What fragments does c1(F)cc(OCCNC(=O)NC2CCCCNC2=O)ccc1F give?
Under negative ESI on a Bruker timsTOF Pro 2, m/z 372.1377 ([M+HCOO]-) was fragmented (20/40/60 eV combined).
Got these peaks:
89.0033 -- 0.06 <C6HO->
129.0155 -- 1.00 <C6H3F2O->
153.0674 -- 0.02 <C7H9N2O2->
Ion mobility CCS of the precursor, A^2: 187.6
